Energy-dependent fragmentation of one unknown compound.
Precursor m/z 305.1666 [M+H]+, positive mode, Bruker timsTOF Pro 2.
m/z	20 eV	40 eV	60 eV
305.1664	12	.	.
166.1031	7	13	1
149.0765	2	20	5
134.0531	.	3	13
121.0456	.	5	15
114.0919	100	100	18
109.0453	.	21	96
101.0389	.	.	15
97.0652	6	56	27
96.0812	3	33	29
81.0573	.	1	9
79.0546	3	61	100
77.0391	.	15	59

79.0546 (C6H7+) becomes the base peak at high energy, while 114.0919 (C6H12NO+) holds that role at low energy.
Fragments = 166.1031 C10H13FN+; 149.0765 C10H10F+; 134.0531 C9H7F+; 121.0456 C8H6F+; 114.0919 C6H12NO+; 109.0453 C7H6F+; 101.0389 C8H5+; 97.0652 C6H9O+
Formula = C17H21FN2O2
Smiles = O=C(NCC1(c2cccc(F)c2)CC1)NC1CC2CCC1O2
